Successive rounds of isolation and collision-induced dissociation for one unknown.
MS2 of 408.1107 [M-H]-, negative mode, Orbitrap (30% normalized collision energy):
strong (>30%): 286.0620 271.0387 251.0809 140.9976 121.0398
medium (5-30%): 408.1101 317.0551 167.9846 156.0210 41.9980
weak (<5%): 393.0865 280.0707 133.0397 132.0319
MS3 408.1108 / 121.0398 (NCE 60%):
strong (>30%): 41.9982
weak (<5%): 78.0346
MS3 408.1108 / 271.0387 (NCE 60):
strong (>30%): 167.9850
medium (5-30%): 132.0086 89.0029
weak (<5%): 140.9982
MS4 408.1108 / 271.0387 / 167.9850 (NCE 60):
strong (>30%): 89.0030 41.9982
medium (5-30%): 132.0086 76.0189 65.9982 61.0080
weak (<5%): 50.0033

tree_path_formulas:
C22H19ClN3O3-, minus C16H14ClNO2 gives C6H5N2O-
Which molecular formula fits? C22H20ClN3O3. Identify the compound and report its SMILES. COc1ccc(NC(=O)C(Cc2ccccc2)NC(=O)c2cccnc2)cc1Cl.
